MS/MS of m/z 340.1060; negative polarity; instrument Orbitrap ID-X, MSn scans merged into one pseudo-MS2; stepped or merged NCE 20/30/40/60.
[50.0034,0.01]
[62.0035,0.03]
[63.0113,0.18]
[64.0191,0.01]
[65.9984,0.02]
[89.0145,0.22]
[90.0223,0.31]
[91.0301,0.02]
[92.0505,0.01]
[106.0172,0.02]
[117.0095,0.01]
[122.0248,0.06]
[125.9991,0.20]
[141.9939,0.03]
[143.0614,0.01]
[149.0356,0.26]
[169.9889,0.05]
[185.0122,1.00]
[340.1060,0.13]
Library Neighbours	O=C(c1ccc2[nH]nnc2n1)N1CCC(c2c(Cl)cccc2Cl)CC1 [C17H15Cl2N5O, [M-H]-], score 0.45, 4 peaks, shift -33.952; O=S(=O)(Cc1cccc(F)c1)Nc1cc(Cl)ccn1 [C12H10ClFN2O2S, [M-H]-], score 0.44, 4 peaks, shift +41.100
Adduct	[M-H]-
Neutral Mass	341.1142
Formula	C15H20ClN3O4
Fragments	185.0122 C7H6ClN2O2-, 149.0356 C7H5N2O2-, 90.0223 C5H2N2-
Groups	ester; methoxy; urea; pyridine; aryl chloride
Smiles	COC(=O)c1ncc(NC(=O)NCC2CCCC(C)O2)cc1Cl
